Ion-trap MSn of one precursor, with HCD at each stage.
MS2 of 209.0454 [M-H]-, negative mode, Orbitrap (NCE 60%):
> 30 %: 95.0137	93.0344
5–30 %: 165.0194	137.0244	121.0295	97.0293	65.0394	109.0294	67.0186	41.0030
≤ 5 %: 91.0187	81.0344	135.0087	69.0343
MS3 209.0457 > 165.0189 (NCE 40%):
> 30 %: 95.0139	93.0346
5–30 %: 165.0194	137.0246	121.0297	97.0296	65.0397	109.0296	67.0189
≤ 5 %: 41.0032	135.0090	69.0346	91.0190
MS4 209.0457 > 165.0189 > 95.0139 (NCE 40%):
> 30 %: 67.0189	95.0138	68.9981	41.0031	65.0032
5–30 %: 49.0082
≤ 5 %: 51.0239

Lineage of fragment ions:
C10H9O5- -(C2H4O)-> C8H5O4-
From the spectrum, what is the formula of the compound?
C10H10O5
Which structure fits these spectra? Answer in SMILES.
CC1OC(=O)c2c(O)cc(O)cc2C1O
Name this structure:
3,4-Dihydro-3-methyl-4,6,8-trihydroxy-1H-2-benzopyran-1-one
